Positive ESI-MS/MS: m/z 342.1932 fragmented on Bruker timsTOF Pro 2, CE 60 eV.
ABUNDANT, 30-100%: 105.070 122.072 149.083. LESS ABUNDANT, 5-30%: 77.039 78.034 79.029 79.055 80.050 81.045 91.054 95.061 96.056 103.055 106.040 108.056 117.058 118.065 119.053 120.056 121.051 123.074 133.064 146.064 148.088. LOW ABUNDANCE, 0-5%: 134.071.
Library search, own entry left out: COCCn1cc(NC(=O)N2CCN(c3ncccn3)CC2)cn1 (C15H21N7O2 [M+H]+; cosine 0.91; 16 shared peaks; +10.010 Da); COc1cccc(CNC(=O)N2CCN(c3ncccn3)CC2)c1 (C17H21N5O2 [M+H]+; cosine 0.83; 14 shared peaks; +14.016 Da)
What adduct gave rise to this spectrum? [M+H]+
Chemical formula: C18H23N5O2
Looking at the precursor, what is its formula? C18H24N5O2+
From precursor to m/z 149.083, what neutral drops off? C11H15NO2
Substructure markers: 91.054 = benzyl/tropylium
Write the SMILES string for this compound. COCc1ccccc1CNC(=O)N1CCN(c2ncccn2)CC1
